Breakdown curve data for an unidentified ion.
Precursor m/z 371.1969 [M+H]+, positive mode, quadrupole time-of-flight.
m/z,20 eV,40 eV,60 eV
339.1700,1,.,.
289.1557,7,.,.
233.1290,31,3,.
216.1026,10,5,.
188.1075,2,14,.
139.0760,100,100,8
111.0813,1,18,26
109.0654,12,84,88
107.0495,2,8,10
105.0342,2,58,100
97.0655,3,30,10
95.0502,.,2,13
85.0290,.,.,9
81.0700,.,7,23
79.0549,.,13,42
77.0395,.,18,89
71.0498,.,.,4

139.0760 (C8H11O2+) is most intense at low collision energy but is overtaken by 105.0342 (C7H5O+) at high collision energy.
1. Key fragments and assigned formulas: 233.1290 C13H17N2O2+; 188.1075 C12H14NO+; 139.0760 C8H11O2+; 111.0813 C7H11O+; 109.0654 C7H9O+; 105.0342 C7H5O+; 97.0655 C6H9O+; 95.0502 C6H7O+
2. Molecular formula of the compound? C21H26N2O4
3. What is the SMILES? COCC(NC(=O)C1CCN(C(=O)c2ccccc2)CC1)c1ccc(C)o1
